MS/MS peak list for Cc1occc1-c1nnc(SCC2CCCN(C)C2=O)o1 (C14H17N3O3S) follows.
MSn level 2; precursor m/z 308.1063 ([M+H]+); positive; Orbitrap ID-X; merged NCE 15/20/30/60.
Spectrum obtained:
- big peaks [> 30 %]: 126.0909 [C7H12NO+]
- mid-size peaks [5–30 %]: 69.0696 [C5H9+]; 84.0805 [C5H10N+]; 98.0962 [C6H12N+]; 308.1063 [C14H18N3O3S+]
- small peaks [≤ 5 %]: 41.0385 [C3H5+]; 107.0363; 158.0632 [C7H12NOS+]
